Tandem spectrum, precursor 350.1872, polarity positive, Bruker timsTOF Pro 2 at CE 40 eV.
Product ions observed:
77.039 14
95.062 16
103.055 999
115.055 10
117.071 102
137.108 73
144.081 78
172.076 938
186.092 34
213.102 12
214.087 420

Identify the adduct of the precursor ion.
[M+H]+
What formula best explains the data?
C21H23N3O2
SMILES:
Cc1nc(CCC(=O)N(c2cccnc2)C(C)C)oc1-c1ccccc1
